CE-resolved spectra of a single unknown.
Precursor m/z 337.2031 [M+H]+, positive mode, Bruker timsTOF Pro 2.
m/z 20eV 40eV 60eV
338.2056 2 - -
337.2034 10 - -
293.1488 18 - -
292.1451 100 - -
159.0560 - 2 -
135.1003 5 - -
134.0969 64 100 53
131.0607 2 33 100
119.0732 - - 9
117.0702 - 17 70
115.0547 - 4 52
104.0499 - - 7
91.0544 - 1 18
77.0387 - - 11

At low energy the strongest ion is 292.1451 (C18H18N3O+), but at high energy 131.0607 (C8H7N2+) outgrows it.
FORMULA: C20H24N4O
SMILES: CC(NC(=O)Cc1ccc2cn[nH]c2c1)C(c1ccccc1)N(C)C
